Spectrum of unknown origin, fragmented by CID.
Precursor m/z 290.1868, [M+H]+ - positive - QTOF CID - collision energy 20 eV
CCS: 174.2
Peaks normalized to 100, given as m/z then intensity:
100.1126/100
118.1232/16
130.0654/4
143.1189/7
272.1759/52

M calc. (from [M+H]+): 290.1868 - 1.0073 = 289.1795 Da
With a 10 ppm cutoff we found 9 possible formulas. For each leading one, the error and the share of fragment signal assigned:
C16H23N3O2 +1.7 ppm, 100%
C13H24FN3O3 -2.2 ppm, 98%
C11H23F4N3O +6.2 ppm, 94%
C9H20FN9O +7.1 ppm, 98%
On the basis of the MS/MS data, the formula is C16H23N3O2 (+1.7 ppm; 7 rings and double bonds).
Which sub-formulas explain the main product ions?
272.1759 C16H22N3O+, loss of water (H2O)
143.1189 C7H15N2O+, loss of C9H9NO
130.0654 C9H8N+, loss of C7H16N2O2
118.1232 C6H16NO+, loss of C10H8N2O
100.1126 C6H14N+, loss of C10H10N2O2
Fragment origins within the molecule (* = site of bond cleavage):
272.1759 *C(C)(C)CN(CC)C(=O)NC(C)c1cccc(C#N)c1
143.1189 *NC(=O)N(CC)CC(*)(C)C
130.0654 *C(C)c1cccc(C#N)c1
118.1232 *N(CC)CC(C)(C)O
In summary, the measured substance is CCN(CC(C)(C)O)C(=O)NC(C)c1cccc(C#N)c1, of composition C16H23N3O2.
